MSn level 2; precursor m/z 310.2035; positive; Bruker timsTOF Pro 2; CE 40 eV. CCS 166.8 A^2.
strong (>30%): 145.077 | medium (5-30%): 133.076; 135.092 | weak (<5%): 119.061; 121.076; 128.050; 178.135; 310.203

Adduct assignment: [M+H]+. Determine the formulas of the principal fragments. 145.077 C9H9N2+; 135.092 C8H11N2+; 133.076 C8H9N2+. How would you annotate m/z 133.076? C8H9N2+. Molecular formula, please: C18H23N5. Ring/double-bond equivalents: 10. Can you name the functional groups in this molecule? tertiary amine; benzene ring; imidazole. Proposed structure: CN(Cc1nc2ccccc2n1C)CC1CCc2nccn2C1.
